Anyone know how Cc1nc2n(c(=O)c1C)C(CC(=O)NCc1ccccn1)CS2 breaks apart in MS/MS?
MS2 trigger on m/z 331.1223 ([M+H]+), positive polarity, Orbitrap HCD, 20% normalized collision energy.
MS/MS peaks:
#Peak m/z	norm. int.
109.0756	23
132.0679	94
160.0993	164
175.0864	346
223.0536	1000
331.1216	449
